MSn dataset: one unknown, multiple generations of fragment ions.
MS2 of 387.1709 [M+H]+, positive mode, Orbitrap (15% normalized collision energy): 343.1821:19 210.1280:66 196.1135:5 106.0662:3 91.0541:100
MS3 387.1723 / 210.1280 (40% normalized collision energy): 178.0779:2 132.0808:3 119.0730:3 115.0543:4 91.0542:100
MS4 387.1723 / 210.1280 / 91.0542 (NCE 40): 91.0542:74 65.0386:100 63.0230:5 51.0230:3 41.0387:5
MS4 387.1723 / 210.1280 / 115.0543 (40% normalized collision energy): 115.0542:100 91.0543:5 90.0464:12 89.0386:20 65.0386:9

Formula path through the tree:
C21H24FN2O4+, minus C6H8FNO4 gives C15H16N+, minus C8H9N gives C7H7+
C21H24FN2O4+, minus C6H8FNO4 gives C15H16N+, minus C6H9N gives C9H7+
Q: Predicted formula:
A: C21H23FN2O4
Q: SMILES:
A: CC(NC(=O)C(Cc1ccccc1)NC(=O)OCc1ccccc1)C(=O)CF
